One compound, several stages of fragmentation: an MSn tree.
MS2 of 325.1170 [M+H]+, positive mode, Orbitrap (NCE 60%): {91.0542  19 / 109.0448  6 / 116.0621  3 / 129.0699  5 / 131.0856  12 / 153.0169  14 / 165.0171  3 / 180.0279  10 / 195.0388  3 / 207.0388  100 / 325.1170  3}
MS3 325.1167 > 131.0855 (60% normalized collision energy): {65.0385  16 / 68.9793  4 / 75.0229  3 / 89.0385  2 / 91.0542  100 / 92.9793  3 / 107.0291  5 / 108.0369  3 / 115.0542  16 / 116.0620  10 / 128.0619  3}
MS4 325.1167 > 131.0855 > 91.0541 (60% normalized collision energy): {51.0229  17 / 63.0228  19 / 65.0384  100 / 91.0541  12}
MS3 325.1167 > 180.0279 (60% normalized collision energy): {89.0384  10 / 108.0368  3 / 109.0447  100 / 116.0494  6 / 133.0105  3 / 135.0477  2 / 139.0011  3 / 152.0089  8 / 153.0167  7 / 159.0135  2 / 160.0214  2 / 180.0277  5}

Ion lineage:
C19H18FN2S+ -(C9H7FN2S)-> C10H11+ -(C3H4)-> C7H7+
C19H18FN2S+ -(C10H11N)-> C9H7FNS+
{"formula": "C19H17FN2S", "smiles": "C1CC(c2ccccc2)CN1c1nc(-c2ccc(F)cc2)cs1", "name": "4-(4-fluorophenyl)-2-(3-phenylpyrrolidin-1-yl)-1,3-thiazole"}
